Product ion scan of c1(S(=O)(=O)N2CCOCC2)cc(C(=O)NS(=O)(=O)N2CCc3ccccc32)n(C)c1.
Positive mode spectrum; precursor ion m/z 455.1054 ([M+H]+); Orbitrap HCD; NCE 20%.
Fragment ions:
	86.060 12%
	118.065 49%
	119.073 100%
	120.080 9%
	134.060 10%
	144.011 15%
	172.006 6%
	182.027 33%
	231.080 28%
	240.113 14%
	241.121 6%
	257.058 8%
